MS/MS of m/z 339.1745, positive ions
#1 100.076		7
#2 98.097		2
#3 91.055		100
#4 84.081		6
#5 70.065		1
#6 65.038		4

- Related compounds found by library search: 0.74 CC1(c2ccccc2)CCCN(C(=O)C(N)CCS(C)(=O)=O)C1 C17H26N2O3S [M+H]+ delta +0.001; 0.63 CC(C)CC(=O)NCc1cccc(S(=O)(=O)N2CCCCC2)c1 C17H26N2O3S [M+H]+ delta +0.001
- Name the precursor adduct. [M+H]+
- Neutral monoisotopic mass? 338.1664
- Which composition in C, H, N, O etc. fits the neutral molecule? C17H26N2O3S
- Note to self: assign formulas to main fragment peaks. 100.076 C5H10NO+, 91.055 C7H7+, 84.081 C5H10N+
- Groups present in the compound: tertiary amine; sulfonamide; benzene ring; piperidine; morpholine
- Structure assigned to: 4-[(1-phenylmethanesulfonylpiperidin-2-yl)methyl]morpholine
- Compound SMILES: C1CCN(S(=O)(=O)Cc2ccccc2)C(CN2CCOCC2)C1
- Instrument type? Bruker timsTOF Pro 2
- Collision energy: 60 eV
- CCS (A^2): 172.5
